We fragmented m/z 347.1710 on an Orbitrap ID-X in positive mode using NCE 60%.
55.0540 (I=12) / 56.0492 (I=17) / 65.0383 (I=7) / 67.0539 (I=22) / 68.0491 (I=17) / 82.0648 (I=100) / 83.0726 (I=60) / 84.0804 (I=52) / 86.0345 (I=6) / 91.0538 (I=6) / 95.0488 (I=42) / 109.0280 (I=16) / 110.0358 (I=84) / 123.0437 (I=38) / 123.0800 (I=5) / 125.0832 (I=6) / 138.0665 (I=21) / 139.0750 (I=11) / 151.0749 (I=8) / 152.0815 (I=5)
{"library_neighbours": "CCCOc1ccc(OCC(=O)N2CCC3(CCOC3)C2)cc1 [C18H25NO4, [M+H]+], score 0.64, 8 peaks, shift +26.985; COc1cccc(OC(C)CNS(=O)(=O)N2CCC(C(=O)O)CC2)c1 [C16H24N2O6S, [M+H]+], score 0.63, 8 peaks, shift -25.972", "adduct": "[M+H]+", "candidate_formulas": "C17H22N4O4 (-1.1 ppm), C11H23N8O3P (+1.9 ppm), C17H25ClF2N2O (+4.0 ppm), C8H21F3N10S (+4.0 ppm); 29 CHNOPSFCl formulas within 5 ppm", "formula": "C17H22N4O4", "fragments": "123.0437 C7H7O2+; 95.0488 C6H7O+; 84.0804 C5H10N+; 83.0726 C5H9N+; 82.0648 C5H8N+", "smiles": "CCOc1ccc(OCC(=O)N2CCC(n3cn[nH]c3=O)CC2)cc1"}
